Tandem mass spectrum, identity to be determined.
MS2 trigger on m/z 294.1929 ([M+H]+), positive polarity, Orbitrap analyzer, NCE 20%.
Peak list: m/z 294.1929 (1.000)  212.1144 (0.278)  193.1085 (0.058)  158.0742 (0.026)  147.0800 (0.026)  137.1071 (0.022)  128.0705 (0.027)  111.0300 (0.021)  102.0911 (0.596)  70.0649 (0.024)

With [M+H]+ as the ion type, we get M = 294.1929 - 1.0073 = 293.1856.
Note: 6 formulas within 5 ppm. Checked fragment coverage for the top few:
C14H23N5O2 +1.5 ppm, 98%
C11H24FN5O3 -2.4 ppm, 62%
C14H31NOS2 +3.1 ppm, 91%
C12H28N3O3P -4.1 ppm, 60%
C13H28ClN3O2 -4.7 ppm, 58%
Checked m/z 128.0705 again - fits C6H10NO2+ under C14H23N5O2, nothing fits under C14H31NOS2.
Formula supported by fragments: C14H23N5O2, +1.5 ppm, RDBE 6.
Identify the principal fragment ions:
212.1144 C8H14N5O2+, loss of C6H10
193.1085 C9H13N4O+, loss of C5H11NO
102.0911 C5H12NO+, loss of C9H12N4O
Annotation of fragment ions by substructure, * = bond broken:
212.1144 *n1cnc(NC(=O)N2CCC(OC)C2)n1
193.1085 *C(=O)Nc1ncn(C2CCCCC2)n1
102.0911 *N1CCC(OC)C1
Solution: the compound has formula C14H23N5O2 and SMILES COC1CCN(C(=O)Nc2ncn(C3CCCCC3)n2)C1.
